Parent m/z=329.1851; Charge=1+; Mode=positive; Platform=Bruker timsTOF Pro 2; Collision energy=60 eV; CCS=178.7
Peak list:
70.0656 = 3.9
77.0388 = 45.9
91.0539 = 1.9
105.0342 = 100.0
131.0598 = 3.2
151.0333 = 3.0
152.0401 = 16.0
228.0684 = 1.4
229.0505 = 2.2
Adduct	[M+H-NH3]+
Neutral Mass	345.2052
Candidate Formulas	C15H31F3NO2P (-0.2 ppm), C19H27N3O3 (-2.5 ppm), C10H29FN7O3P (-2.8 ppm), C9H28FN9O2S (-7.8 ppm); 28 CHNOPSFCl formulas within 10 ppm
Formula	C19H27N3O3
Diagnostic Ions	105.0342 = benzoyl; 77.0388 = phenyl
Smiles	NC(=O)C1(O)CCN(Cc2cccc(C(=O)N3CCCCC3)c2)CC1
Name	4-hydroxy-1-{[3-(piperidine-1-carbonyl)phenyl]methyl}piperidine-4-carboxamide
